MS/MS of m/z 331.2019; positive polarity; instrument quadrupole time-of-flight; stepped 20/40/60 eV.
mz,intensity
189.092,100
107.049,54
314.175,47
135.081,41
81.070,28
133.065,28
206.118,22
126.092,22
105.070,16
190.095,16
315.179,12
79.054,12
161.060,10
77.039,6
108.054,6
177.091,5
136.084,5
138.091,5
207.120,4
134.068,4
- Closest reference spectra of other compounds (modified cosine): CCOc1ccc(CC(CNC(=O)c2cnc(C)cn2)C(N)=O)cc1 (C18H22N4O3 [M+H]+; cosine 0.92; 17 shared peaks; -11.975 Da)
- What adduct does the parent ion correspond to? [M+H]+
- Suggest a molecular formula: C19H26N2O3
- Fragment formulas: 314.175 C19H24NO3+; 189.092 C12H13O2+; 107.049 C7H7O+
- Losses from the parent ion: H3N (ammonia) to 314.175
- Any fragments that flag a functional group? 107.049 = hydroxybenzyl; 77.039 = phenyl
- Structure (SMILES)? C(=O)(NCC(Cc1ccc(OCC)cc1)C(N)=O)C1CC=CCC1
